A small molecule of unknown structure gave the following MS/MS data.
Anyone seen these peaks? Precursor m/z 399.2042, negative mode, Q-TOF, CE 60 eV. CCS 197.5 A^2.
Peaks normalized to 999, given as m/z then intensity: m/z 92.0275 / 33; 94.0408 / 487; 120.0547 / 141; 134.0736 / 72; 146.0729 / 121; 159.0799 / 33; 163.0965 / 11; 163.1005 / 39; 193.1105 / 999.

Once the [M+HCOO]- adduct is accounted for, M = 399.2042 - 44.9982 = 354.2060 Da.
Formula: C20H26N4O2, +1.2 ppm, RDBE 10 (one of 39 candidates at 10 ppm).
Major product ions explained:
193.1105 C9H13N4O-, loss of C12H14O3
163.1005 C8H11N4-, loss of C13H16O4
146.0729 C8H8N3-, loss of C13H19NO4
134.0736 C7H8N3-, loss of C14H19NO4
94.0408 C4H4N3-, loss of C17H23NO4
Explained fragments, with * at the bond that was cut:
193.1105 *NC1CCOCC1Nc1ccncn1
94.0408 *Nc1ccncn1
These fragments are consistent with 3-(2,4-dimethylphenyl)-N-[(3S,4S)-3-[(pyrimidin-4-yl)amino]oxan-4-yl]propanamide, C20H26N4O2 (Cc1ccc(CCC(=O)NC2CCOCC2Nc2ccncn2)c(C)c1).
